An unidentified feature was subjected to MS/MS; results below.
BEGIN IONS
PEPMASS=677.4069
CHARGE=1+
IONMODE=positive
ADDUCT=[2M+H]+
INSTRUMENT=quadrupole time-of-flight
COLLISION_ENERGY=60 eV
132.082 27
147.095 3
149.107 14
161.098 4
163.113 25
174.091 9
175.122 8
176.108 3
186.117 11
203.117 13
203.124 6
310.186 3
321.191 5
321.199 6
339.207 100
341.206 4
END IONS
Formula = C21H26N2O2
Rdbe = 10
Smiles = CC(Oc1cccc(C(C)C)c1)C(=O)Nc1cccc2c1CNCC2
